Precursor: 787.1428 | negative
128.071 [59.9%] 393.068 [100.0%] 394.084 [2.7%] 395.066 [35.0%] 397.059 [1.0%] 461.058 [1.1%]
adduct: [2M-H]-
neutral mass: 394.0754
formula: C18H19ClN2O4S
precursor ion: C36H37Cl2N4O8S2-
smiles: O=C(O)C1CCCN(C(=O)Cc2csc(COc3ccc(Cl)cc3)n2)C1
instrument: Bruker timsTOF Pro 2
collision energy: 40 eV
ccs: 266.1
